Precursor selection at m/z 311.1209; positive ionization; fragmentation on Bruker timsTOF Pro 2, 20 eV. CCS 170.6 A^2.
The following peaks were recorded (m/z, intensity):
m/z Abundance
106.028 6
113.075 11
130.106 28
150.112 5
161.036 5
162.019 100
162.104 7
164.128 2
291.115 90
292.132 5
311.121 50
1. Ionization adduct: [M+H]+
2. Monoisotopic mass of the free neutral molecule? 310.1129
3. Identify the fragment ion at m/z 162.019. C8H4NO3+
4. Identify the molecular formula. C15H16F2N2O3
5. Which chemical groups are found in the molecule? amide, benzene ring
6. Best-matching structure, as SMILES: O=C(NCC1CCC(F)(F)CC1)c1cccc2oc(=O)[nH]c12
